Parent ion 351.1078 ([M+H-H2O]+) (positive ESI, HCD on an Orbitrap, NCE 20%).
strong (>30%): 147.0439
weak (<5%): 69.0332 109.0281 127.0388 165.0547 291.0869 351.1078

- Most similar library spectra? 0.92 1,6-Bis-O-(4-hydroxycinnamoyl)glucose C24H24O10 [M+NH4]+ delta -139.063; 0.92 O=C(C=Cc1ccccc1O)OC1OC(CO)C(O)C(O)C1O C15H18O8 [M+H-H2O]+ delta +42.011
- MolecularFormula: C17H20O9
- Annotate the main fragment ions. 147.0439 C9H7O2+, 127.0388 C6H7O3+
- Which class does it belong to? Cinnamic acids and derivatives / Hydroxycinnamic acids and derivatives
- Any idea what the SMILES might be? CC(=O)OC1C(O)C(CO)OC(O)C1OC(=O)C=Cc1ccc(O)cc1
- What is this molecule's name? [4-acetyloxy-2,5-dihydroxy-6-(hydroxymethyl)oxan-3-yl] (E)-3-(4-hydroxyphenyl)prop-2-enoate
